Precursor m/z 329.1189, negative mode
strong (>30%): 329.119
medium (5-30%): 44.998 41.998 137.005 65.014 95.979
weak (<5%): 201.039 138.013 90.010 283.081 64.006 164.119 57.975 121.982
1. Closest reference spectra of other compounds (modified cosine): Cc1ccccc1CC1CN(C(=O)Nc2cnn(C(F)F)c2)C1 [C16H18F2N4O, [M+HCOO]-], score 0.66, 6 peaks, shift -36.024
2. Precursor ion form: [M-H]-
3. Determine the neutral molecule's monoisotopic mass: 330.1263
4. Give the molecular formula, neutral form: C15H18N6OS
5. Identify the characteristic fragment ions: 41.998 = cyanate
6. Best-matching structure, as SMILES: C1CN(C(=O)Nc2snc(C)c2C#N)CCC1c1cnn(C)c1
7. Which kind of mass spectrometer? Orbitrap ID-X
8. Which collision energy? merged NCE 20/60
